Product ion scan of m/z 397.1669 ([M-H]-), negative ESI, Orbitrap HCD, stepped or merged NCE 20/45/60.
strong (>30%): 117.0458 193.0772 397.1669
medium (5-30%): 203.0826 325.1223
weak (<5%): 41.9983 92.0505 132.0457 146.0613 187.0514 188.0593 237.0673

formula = C24H22N4O2
smiles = CN(C)C(=O)Cc1ccc(NC(=O)c2ccc(-n3cnc4ccccc43)cc2)cc1
name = 4-(1H-1,3-benzodiazol-1-yl)-N-{4-[(dimethylcarbamoyl)methyl]phenyl}benzamide
